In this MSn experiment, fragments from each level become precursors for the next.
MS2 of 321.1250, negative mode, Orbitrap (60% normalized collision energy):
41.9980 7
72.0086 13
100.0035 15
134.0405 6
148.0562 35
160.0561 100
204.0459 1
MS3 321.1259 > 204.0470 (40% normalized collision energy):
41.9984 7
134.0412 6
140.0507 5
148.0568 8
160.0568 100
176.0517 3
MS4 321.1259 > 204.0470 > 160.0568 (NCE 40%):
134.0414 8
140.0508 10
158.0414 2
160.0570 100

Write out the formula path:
C16H18FN2O4- -(C5H11NO2)-> C11H7FNO2- -(CO2)-> C10H7FN-
Adduct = [M-H]-
Formula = C16H19FN2O4
Smiles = CC(C)(C)OC(=O)NC(Cc1c[nH]c2ccc(F)cc12)C(=O)O
